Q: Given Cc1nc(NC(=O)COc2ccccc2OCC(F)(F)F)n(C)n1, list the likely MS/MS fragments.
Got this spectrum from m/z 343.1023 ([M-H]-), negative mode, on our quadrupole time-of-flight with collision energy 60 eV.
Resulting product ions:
add_peak(108.021, 1000)
add_peak(151.020, 237)
add_peak(103.018, 192)
add_peak(131.014, 75)
add_peak(75.023, 73)
add_peak(95.030, 49)
add_peak(108.990, 45)
